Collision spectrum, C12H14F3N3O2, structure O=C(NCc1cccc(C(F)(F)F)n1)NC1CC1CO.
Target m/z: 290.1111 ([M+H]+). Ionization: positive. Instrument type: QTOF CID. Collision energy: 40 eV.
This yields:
#1 {70.0648, 3} = C4H8N+
#2 {110.0397, 3} = C6H5FN+
#3 {140.0307, 6} = C7H4F2N+
#4 {160.0372, 100} = C7H5F3N+
#5 {177.0642, 6} = C7H8F3N2+
#6 {203.0427, 6} = C8H6F3N2O+
CCS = 158.2
